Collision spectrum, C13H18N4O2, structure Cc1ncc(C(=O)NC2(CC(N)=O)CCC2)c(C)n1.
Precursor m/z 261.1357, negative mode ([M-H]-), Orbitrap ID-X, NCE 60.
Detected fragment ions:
tall:
107.0610 [C6H7N2-],41.9981 [CNO-]
medium:
58.0293 [C2H4NO-]
short:
41.0028 [C2HO-],149.0715,190.0979 [C10H12N3O-]
